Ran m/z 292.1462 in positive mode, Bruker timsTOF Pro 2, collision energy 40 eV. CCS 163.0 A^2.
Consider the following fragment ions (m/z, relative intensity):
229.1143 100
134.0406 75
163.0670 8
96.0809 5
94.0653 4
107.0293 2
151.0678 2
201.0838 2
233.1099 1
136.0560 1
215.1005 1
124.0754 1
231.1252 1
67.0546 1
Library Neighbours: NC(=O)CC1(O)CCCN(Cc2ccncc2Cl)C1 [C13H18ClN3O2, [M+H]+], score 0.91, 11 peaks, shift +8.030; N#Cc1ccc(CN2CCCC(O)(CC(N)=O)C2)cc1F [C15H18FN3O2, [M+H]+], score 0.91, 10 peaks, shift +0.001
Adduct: [M+H]+
Neutral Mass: 291.1383
Candidate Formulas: C8H18FN9S (-0.2 ppm), C16H22NO2P (+0.4 ppm), C10H21F4N3S (-1.1 ppm), C15H18FN3O2 (+2.1 ppm), C13H23FNO3P (-3.6 ppm); 18 CHNOPSFCl formulas within 10 ppm
Formula: C15H18FN3O2
Name: 2-{1-[(2-cyano-5-fluorophenyl)methyl]-3-hydroxypiperidin-3-yl}acetamide
Smiles: N#Cc1ccc(F)cc1CN1CCCC(O)(CC(N)=O)C1
